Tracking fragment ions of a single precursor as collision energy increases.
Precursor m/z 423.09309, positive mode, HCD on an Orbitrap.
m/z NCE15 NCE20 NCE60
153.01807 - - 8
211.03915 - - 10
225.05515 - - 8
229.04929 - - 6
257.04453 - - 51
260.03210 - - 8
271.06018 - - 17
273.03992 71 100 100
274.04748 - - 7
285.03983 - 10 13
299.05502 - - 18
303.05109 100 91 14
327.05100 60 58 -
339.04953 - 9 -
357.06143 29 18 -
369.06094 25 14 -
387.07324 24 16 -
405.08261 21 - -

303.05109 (C15H11O7+) rules the low-energy spectrum, and 273.03992 (C14H9O6+) rules the high-energy one.
1. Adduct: [M+H]+
2. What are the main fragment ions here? 405.08261 C19H17O10+; 387.07324 C19H15O9+; 369.06094 C19H13O8+; 357.06143 C18H13O8+; 327.05100 C17H11O7+; 303.05109 C15H11O7+; 299.05502 C16H11O6+; 285.03983 C15H9O6+
3. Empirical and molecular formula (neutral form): C19H18O11
4. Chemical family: Organoheterocyclic compounds > Benzopyrans > 1-benzopyrans
5. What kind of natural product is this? Shikimates and Phenylpropanoids; Xanthones; Plant xanthones
6. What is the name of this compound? Mangiferin
7. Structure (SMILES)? O=c1c2cc(O)c(O)cc2oc2cc(O)c(C3OC(CO)C(O)C(O)C3O)c(O)c12
8. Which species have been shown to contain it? Mangifera indica, Salacia reticulata, Hypericum sampsonii, among others
